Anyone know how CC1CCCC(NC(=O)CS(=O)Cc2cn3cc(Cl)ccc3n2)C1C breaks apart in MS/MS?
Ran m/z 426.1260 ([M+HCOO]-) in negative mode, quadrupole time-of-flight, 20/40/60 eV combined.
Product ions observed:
strong (>30%): 210.9739
medium (5-30%): 168.1389 179.0016 208.9940 252.0441 380.1199 390.0575
weak (<5%): 362.1102
